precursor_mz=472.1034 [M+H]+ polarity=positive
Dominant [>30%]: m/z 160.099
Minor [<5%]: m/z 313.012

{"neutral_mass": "471.0959", "formula": "C17H19F2N7O3S2", "smiles": "Cc1nc(NC(=O)NCCc2nnn(CCF)n2)sc1-c1ccc(S(C)(=O)=O)c(F)c1", "name": "NVP-QAV-572", "instrument": "Orbitrap ID-X", "collision_energy": "20% (normalized)"}
